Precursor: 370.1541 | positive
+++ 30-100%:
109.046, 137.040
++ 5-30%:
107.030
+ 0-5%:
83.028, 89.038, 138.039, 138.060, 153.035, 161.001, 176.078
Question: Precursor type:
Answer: [M+Na]+
Question: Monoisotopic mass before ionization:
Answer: 347.1645
Question: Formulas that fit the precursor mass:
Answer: C18H22FN3O3 (+1.0 ppm), C13H23ClFN7O (+3.5 ppm), C10H27ClFN7OS (-6.2 ppm); 48 CHNOPSFCl formulas within 10 ppm
Question: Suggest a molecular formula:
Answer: C18H22FN3O3
Question: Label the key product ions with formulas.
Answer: 137.040 C8H6FO+, 109.046 C7H6F+, 107.030 C7H4F+
Question: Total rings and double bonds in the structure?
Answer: 9
Question: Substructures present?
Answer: amide; benzene ring; pyrrolidine; aryl fluoride
Question: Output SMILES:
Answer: Cc1nc(C2CCCN2C(=O)c2ccc(F)c(COC(C)C)c2)no1
Question: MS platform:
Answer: Bruker timsTOF Pro 2
Question: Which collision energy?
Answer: 60 eV
Question: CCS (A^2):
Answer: 196.4
